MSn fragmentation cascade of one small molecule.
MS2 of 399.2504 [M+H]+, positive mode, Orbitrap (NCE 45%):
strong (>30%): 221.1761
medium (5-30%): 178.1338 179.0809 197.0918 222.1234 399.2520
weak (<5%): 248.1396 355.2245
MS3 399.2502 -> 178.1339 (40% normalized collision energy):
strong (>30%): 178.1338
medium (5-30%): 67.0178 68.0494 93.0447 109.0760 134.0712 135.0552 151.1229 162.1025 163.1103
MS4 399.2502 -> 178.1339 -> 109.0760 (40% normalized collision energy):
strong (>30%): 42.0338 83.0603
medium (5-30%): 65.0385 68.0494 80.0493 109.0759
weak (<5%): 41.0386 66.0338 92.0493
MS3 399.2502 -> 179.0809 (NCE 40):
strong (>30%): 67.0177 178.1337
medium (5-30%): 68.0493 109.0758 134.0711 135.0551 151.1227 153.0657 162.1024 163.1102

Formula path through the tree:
C21H31N6O2+ -(C11H15N3O2)-> C10H16N3+ -(C4H7N)-> C6H9N2+
C21H31N6O2+ -(C12H20N4)-> C9H11N2O2+
{"formula": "C21H30N6O2", "smiles": "Cc1cc(N2CCN(C(=O)c3n[nH]c4c3CC(C)OC4C)CC2)nc(C(C)C)n1"}
